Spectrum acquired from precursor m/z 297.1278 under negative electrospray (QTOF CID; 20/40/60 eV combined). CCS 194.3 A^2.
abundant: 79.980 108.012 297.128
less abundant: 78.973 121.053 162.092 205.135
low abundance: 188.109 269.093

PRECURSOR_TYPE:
[M-H]-
Major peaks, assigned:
205.135 C12H17N2O-, 108.012 C2H6NO2S-, 79.980 H2NO2S-
Loss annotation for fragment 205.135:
C2H4O2S
What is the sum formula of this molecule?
C14H22N2O3S
State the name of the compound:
N-[2-(2,6-dimethyl-3,4-dihydro-2H-1,4-benzoxazin-4-yl)ethyl]ethane-1-sulfonamide
Structure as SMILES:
c12ccc(C)cc1N(CCNS(=O)(=O)CC)CC(C)O2
